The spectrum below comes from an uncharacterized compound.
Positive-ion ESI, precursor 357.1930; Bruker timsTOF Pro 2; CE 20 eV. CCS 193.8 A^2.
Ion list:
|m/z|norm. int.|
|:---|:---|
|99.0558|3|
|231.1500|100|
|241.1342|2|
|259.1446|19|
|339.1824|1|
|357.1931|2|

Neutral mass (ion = [M+H]+): 357.1930 - 1.0073 = 356.1857 Da.
Formula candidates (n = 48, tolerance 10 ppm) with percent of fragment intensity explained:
C12H24N10OS +0.6 ppm, 100%
C19H24N4O3 +2.5 ppm, 100%
C11H28N6O5S +4.3 ppm, 100%
C14H25ClN8O +4.9 ppm, 100%
Equal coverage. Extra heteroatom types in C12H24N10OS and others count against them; C19H24N4O3 stands (+2.5 ppm, RDBE 10).
Assign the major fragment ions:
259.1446 C15H19N2O2+, loss of C4H6N2O
231.1500 C14H19N2O+, loss of C5H6N2O2
99.0558 C4H7N2O+, loss of C15H18N2O2
Each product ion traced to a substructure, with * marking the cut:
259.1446 *C(=O)C(CCCC)Nc1ccc2c(c1)NC(=O)CC2
231.1500 *C(CCCC)Nc1ccc2c(c1)NC(=O)CC2
99.0558 *Nc1cc(C)on1
Everything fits N-(5-methyl-1,2-oxazol-3-yl)-2-[(2-oxo-1,2,3,4-tetrahydroquinolin-7-yl)amino]hexanamide, C19H24N4O3, SMILES CCCCC(Nc1ccc2c(c1)NC(=O)CC2)C(=O)Nc1cc(C)on1.
